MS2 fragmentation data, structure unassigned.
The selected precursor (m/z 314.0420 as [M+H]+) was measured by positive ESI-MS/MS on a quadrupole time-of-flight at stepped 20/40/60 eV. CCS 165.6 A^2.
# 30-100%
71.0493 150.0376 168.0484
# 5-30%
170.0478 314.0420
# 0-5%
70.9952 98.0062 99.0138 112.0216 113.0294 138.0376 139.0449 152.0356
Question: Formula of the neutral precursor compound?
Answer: C14H13ClFNO2S
Question: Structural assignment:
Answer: Fc1c(Cl)cccc1OCc1csc(C2CCCO2)n1
